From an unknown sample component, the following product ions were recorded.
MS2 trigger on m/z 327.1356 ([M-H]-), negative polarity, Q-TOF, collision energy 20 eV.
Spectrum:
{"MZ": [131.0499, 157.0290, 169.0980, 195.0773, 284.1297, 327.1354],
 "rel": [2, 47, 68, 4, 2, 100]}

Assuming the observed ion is [M-H]-, M is 327.1356 + 1.0073 = 328.1429 Da.
10 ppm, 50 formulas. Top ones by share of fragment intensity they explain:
C11H20N8O2S -0.4 ppm, 100%
C18H20N2O4 +1.7 ppm, 100%
C12H21N6O3P +4.9 ppm, 100%
Result: C18H20N2O4 (+1.7 ppm, RDBE 10). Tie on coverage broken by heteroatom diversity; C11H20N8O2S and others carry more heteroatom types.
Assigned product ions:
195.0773 C9H11N2O3-, loss of C9H8O
169.0980 C8H13N2O2-, loss of C10H6O2
157.0290 C10H5O2-, loss of C8H14N2O2
Substructure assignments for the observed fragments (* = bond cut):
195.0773 *C(=O)N1CC2COCCC2(C(N)=O)C1
169.0980 *N1CC2COCCC2(C(N)=O)C1
157.0290 *C(=O)Cc1cc2ccccc2o1
What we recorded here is (3aR,7aR)-2-[2-(1-benzofuran-2-yl)acetyl]-octahydropyrano[3,4-c]pyrrole-7a-carboxamide, with formula C18H20N2O4 and SMILES NC(=O)C12CCOCC1CN(C(=O)Cc1cc3ccccc3o1)C2.
Mirror-image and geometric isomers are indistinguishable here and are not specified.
